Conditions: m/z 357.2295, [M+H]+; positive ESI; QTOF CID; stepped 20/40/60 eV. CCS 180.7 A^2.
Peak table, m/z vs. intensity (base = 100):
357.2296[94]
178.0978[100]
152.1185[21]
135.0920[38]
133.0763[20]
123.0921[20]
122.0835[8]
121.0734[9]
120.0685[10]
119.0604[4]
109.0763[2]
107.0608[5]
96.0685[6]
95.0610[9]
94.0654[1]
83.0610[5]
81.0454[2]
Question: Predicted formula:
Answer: C20H28N4O2
Question: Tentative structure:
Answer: n1ccn(C)c1C1CCN(C(=O)NCCc2cccc(OCCC)c2)C1
